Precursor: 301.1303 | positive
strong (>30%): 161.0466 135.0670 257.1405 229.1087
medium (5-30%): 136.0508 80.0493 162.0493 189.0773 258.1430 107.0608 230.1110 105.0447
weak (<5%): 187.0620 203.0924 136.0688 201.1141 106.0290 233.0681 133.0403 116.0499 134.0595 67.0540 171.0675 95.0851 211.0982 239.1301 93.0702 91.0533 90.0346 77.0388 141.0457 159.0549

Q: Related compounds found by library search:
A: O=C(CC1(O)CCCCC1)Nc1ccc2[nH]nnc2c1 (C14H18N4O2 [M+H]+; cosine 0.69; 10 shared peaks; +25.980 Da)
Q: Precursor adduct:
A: [M+H]+
Q: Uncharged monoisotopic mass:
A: 300.1222
Q: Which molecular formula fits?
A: C15H16N4O3
Q: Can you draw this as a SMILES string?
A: O=C(O)C1(C(=O)Nc2ccc3[nH]nnc3c2)CC2(CCC2)C1
Q: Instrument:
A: Bruker timsTOF Pro 2
Q: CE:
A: 40 eV
Q: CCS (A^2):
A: 177.8
